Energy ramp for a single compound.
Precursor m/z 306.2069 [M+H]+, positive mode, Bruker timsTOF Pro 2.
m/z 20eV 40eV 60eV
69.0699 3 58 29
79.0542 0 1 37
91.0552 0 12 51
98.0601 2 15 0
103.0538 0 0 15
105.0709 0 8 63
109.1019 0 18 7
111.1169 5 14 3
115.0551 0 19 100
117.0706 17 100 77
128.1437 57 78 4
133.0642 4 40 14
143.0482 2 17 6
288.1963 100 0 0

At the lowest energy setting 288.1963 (C18H26NO2+) is the base peak; at the highest, 115.0551 (C9H7+) is.
{"fragments": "288.1963 C18H26NO2+; 143.0482 C10H7O+; 133.0642 C9H9O+; 128.1437 C8H18N+; 117.0706 C9H9+; 115.0551 C9H7+; 111.1169 C8H15+; 109.1019 C8H13+", "formula": "C18H27NO3", "smiles": "CC(C)CCC(C)(O)CNC(=O)C1(O)Cc2ccccc2C1"}
